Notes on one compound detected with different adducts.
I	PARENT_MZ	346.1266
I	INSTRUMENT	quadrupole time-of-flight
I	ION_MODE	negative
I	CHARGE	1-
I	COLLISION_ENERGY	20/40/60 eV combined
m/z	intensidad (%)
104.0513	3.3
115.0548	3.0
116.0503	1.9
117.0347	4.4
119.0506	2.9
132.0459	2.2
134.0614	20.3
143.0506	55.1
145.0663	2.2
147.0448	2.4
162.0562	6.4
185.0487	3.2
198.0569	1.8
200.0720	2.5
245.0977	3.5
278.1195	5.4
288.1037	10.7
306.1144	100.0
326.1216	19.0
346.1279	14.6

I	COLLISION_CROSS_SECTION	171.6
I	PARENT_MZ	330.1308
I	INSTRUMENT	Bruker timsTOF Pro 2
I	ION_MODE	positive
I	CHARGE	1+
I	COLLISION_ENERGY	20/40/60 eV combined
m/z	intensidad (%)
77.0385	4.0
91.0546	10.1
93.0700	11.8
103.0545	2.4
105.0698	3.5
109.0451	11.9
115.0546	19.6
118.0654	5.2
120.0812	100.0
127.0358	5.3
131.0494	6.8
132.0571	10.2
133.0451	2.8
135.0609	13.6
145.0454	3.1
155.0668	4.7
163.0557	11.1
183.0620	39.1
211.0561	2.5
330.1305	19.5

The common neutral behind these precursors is 347.1339 from 346.1266 as [M-H]-; 347.1341 from 330.1308 as [M+H-H2O]+.
Question: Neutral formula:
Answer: C19H19F2NO3
Question: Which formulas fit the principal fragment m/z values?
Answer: from the [M+H-H2O]+ precursor, 183.0620 C10H9F2O+; 135.0609 C9H8F+; 120.0812 C8H10N+; 115.0546 C9H7+; 109.0451 C7H6F+
Question: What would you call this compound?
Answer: rac-(2R,3R)-2-(difluoromethyl)-N-{[2-(hydroxymethyl)phenyl]methyl}-3,4-dihydro-2H-1-benzopyran-3-carboxamide
Question: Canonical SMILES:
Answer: O=C(NCc1ccccc1CO)C1Cc2ccccc2OC1C(F)F
